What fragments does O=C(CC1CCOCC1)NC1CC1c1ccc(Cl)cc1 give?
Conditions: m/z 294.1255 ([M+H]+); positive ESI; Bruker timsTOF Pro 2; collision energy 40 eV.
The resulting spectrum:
peakList = {81.0707: (3.1, "C6H9+"), 83.0498: (100.0, "C5H7O+"), 115.0547: (40.8, "C9H7+"), 116.0625: (50.9, "C9H8+"), 125.0154: (40.3, "C7H6Cl+"), 133.0888: (6.7, "C9H11N+"), 151.0313: (49.1, "C9H8Cl+"), 168.0579: (31.4, "C9H11ClN+")}
